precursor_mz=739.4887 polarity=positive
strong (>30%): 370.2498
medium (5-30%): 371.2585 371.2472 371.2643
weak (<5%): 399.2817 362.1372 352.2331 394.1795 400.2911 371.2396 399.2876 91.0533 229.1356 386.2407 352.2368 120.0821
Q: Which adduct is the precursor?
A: [2M+H]+
Q: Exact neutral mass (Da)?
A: 369.2416
Q: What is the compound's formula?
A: C22H31N3O2
Q: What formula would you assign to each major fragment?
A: 370.2498 C22H32N3O2+
Q: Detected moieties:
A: alcohol, tertiary amine, urea, benzene ring, piperidine, pyrrolidine
Q: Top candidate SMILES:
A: CC1(O)CC2CC1CC2NC(=O)NC1C2CCC1N(Cc1ccccc1)C2
Q: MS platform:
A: Bruker timsTOF Pro 2
Q: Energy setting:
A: stepped 20/40/60 eV
Q: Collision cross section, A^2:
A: 272.6
